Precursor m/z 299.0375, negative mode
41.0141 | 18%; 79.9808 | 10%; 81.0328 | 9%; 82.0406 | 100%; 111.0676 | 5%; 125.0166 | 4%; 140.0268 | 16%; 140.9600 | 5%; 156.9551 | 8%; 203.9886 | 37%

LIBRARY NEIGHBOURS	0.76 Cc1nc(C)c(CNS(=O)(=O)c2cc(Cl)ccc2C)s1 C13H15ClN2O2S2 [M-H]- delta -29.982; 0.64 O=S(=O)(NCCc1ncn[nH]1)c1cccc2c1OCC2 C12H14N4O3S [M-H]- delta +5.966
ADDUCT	[M-H]-
NEUTRAL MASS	300.0448
FORMULA	C11H13ClN4O2S
PRECURSOR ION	C11H12ClN4O2S-
FRAGMENTS	203.9886 C7H7ClNO2S-; 111.0676 C4H7N4-; 82.0406 C3H4N3-; 81.0328 C3H3N3-; 79.9808 H2NO2S-
SMILES	Cc1ccc(Cl)cc1S(=O)(=O)NCCc1ncn[nH]1
INSTRUMENT	Orbitrap ID-X
COLLISION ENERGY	NCE 60
